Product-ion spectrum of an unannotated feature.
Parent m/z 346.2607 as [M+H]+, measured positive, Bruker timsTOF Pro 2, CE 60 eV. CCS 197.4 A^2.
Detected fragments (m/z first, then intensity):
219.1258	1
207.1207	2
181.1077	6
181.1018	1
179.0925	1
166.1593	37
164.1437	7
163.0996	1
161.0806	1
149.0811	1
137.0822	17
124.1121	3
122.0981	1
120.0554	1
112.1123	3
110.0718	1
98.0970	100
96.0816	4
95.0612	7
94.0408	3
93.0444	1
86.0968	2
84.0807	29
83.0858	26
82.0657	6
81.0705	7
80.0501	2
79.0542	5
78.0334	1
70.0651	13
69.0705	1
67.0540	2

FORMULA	C19H31N5O
SMILES	c1cc(NC2CCN(CC3CCCC3)CC2)nc(N2CCOCC2)n1
